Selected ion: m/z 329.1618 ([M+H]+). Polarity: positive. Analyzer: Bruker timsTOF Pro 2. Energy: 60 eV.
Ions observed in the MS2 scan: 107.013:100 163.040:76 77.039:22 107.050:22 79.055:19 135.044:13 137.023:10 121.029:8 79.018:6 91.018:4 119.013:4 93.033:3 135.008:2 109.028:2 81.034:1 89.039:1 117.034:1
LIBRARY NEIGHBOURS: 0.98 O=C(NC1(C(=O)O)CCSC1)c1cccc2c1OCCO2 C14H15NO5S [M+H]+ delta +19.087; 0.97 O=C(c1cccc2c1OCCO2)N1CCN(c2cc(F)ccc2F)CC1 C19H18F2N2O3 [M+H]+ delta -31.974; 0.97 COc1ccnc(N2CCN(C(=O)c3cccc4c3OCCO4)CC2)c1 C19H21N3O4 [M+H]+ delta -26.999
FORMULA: C17H20N4O3
FRAGMENTS: 163.040 C9H7O3+; 107.050 C7H7O+; 107.013 C6H3O2+; 79.055 C6H7+; 77.039 C6H5+
SMILES: Cn1cnnc1C1CCN(C(=O)c2cccc3c2OCCO3)CC1
